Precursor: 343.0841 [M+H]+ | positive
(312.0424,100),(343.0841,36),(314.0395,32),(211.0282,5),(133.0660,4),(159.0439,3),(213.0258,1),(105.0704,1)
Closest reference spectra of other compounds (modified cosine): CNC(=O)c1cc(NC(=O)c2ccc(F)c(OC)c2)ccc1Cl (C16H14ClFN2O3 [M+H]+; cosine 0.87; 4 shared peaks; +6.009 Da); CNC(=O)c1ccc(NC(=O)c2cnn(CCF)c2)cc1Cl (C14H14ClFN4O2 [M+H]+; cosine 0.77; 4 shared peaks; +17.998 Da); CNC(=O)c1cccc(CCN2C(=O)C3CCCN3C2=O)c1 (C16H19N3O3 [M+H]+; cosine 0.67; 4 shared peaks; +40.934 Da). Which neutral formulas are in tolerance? C18H15ClN2O3 (-0.9 ppm), C11H18O12 (-8.8 ppm), C10H15F5O7 (+8.9 ppm); 100 CHNOPSFCl formulas within 10 ppm. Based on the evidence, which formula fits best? C18H15ClN2O3. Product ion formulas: 312.0424 C17H11ClNO3+; 133.0660 C9H9O+. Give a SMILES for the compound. CNC(=O)c1cc(NC(=O)c2oc3ccccc3c2C)ccc1Cl. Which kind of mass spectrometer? Bruker timsTOF Pro 2. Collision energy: 20 eV. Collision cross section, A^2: 185.0.
